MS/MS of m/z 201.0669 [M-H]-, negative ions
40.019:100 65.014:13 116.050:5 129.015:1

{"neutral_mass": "202.0742", "candidate_formulas": "C11H10N2O2 (-0.3 ppm), C8H14ClF3 (+2.8 ppm), C6H11ClN6 (+4.0 ppm), C6H13F3N2S (-4.8 ppm)", "formula": "C11H10N2O2", "fragments": "65.014 C3HN2-", "rdbe": "8", "groups": "carboxylic acid; benzene ring; pyrazole", "smiles": "Cc1ccccc1-c1cc(C(=O)O)[nH]n1", "instrument": "Orbitrap ID-X", "collision_energy": "NCE 60%"}
